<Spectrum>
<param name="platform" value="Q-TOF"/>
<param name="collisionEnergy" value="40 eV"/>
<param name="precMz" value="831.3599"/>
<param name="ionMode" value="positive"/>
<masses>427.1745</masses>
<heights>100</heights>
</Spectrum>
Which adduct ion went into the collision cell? [2M+Na]+
Formula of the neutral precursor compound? C23H24N4O3
Fragment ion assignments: 427.1745 C23H24N4NaO3+
